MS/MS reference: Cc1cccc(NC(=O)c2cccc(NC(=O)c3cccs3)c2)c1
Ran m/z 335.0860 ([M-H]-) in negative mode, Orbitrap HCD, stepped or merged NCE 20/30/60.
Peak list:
41.9980[15] [CNO-], 82.9955[45] [C4H3S-], 92.0500[16] [C6H6N-], 118.0294[4] [C7H4NO-], 251.0819[100] [C15H11N2O2-], 335.0855[54] [C19H15N2O2S-]
